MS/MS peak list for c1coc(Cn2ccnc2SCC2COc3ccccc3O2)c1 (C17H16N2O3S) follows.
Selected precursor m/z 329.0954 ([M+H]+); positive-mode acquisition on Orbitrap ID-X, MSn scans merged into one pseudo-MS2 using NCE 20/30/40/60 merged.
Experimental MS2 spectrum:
53.038 [13]
81.033 [100]
97.011 [7]
121.065 [2]
125.017 [13]
140.040 [3]
261.069 [12]
329.096 [31]
